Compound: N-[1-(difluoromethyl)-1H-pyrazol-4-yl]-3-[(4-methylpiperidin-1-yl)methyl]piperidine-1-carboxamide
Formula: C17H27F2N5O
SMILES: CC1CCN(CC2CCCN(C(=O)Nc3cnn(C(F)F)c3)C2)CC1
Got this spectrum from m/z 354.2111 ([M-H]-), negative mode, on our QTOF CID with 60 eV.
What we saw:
Dominant | 90.010 [C4N3-] 138.009 [C5HFN3O-]
Intermediate | 120.018 [C5H2N3O-] 138.017 221.081 287.188 [C16H23N4O-] 287.196
CCS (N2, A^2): 190.9
